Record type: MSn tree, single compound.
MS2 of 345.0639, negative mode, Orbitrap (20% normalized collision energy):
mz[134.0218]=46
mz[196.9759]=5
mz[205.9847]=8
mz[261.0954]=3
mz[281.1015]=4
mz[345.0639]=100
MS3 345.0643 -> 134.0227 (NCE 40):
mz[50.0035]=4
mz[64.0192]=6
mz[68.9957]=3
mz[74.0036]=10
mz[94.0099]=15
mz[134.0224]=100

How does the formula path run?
C13H12F3N4O2S- -(C8H9N3O2S)-> C5H3F3N-
- Name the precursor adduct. [M-H]-
- Write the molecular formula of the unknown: C13H13F3N4O2S
- Annotation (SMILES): O=S(=O)(Nc1cnc(CC2CC2)nc1)c1c[nH]c(C(F)(F)F)c1
